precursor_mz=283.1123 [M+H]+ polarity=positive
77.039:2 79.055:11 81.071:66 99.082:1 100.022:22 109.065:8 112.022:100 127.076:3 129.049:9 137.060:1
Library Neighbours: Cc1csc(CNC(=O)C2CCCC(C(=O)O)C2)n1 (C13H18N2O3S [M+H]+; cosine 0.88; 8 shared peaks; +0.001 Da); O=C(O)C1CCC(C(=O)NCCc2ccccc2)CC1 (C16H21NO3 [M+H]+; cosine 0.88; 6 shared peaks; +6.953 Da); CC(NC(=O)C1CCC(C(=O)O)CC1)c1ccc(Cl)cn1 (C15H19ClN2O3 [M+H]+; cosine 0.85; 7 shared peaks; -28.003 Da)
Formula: C13H18N2O3S
Name: (1r,4r)-4-{[2-(1,3-thiazol-2-yl)ethyl]carbamoyl}cyclohexane-1-carboxylic acid
Smiles: c1csc(CCNC(=O)C2CCC(C(=O)O)CC2)n1
Instrument: Bruker timsTOF Pro 2
Collision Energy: 40 eV
Ccs: 169.9
